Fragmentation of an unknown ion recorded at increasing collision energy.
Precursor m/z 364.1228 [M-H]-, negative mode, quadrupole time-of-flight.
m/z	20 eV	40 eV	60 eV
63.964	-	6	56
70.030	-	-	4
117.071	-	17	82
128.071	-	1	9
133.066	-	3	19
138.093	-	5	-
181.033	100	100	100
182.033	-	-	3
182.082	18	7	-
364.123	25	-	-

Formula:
C18H23NO5S
Which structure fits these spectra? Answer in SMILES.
CC1(C(=O)O)CCN(C(=O)CCS(=O)(=O)c2ccc3c(c2)CCC3)C1
